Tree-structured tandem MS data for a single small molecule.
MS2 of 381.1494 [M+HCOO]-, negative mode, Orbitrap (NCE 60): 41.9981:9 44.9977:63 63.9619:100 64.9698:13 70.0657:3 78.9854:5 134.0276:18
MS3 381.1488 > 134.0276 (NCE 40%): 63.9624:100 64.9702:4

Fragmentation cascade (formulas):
C18H25N2O5S- -(C14H17NO3)-> C4H8NO2S-
What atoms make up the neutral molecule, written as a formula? C17H24N2O3S. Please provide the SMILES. C1CS(=O)(=O)CCN1C(=O)NC(c1ccccc1)C1CCCC1.
